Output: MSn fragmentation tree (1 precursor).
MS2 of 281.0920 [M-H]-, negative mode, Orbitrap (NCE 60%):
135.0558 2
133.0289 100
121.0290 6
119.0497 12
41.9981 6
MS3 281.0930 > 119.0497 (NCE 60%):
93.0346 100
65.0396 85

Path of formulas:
C16H13N2O3- -(C8H6N2O2)-> C8H7O-
Formula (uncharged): C16H14N2O3
In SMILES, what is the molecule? NC(=O)c1cccc(NC(=O)C2COc3ccccc32)c1
